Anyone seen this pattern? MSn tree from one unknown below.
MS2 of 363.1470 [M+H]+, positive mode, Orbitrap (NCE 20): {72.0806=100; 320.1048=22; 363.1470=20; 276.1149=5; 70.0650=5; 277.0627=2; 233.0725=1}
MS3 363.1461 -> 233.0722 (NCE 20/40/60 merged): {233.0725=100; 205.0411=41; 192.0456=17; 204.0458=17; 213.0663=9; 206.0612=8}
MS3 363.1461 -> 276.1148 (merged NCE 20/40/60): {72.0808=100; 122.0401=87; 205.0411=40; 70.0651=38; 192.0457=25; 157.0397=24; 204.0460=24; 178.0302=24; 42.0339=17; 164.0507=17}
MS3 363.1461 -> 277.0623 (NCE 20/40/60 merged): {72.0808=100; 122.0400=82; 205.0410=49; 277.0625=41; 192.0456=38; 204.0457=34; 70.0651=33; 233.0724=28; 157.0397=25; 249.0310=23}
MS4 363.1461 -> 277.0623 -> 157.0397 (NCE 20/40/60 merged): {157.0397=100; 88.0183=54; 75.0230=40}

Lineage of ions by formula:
C17H20FN4O4+ -(C5H10N2O2)-> C12H10FN2O2+
C17H20FN4O4+ -(C3H5NO2)-> C14H15FN3O2+
C17H20FN4O4+ -(C4H10N2)-> C13H10FN2O4+
FORMULA	C17H19FN4O4
CLASS	Quinolines and derivatives / Quinoline carboxylic acids
SMILES	CN1CCN(c2c(F)cc3c(=O)c(C(=O)O)cn4c3c2OCN4C)CC1
NAME	Marbofloxacin
